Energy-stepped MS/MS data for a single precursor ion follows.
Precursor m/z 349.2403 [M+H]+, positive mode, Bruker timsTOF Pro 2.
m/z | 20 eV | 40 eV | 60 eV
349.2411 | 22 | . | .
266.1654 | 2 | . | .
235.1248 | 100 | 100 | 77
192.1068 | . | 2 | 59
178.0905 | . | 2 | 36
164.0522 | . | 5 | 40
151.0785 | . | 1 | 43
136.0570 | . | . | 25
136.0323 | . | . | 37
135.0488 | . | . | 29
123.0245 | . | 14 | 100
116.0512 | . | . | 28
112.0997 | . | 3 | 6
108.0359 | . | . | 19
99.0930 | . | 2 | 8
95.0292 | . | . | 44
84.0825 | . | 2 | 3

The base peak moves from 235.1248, C13H16FN2O+, at the lowest energy to 123.0245, C7H4FO+, at the highest.
{"fragments": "235.1248 C13H16FN2O+, 192.1068 C11H13FN2+, 178.0905 C10H11FN2+, 164.0522 C9H7FNO+, 151.0785 C9H10FN+, 136.0570 C8H7FN+, 135.0488 C8H6FN+, 123.0245 C7H4FO+", "formula": "C19H29FN4O", "name": "4-(4-ethylpiperazin-1-yl)-3-fluoro-N-methyl-N-(piperidin-4-yl)benzamide", "smiles": "CCN1CCN(c2ccc(C(=O)N(C)C3CCNCC3)cc2F)CC1"}
